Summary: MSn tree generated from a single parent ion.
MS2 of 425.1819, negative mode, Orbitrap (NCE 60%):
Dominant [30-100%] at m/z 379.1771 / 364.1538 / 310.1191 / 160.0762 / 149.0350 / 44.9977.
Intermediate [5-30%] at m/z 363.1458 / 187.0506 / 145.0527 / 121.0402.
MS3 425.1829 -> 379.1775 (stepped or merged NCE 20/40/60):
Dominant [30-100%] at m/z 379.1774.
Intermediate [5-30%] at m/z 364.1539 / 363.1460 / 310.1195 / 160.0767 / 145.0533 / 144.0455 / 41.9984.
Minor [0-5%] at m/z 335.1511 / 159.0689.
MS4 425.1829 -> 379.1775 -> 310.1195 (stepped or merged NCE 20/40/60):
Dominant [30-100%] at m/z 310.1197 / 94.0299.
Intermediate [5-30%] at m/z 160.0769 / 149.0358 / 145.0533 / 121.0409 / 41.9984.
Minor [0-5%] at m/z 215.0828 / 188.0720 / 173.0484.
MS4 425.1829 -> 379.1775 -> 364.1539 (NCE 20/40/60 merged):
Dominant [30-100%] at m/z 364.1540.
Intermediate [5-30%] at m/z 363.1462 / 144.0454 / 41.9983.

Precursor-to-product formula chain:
C22H25N4O5- -(CH2O2)-> C21H23N4O3- -(C4H7N)-> C17H16N3O3-
C22H25N4O5- -(CH2O2)-> C21H23N4O3- -(CH3)-> C20H20N4O3-
- Adduct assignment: [M+HCOO]-
- Give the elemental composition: C21H24N4O3
- Candidate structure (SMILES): CC1(C)C(=O)Nc2cc(C(=O)NCc3cccc(N4CCOCC4)n3)ccc21
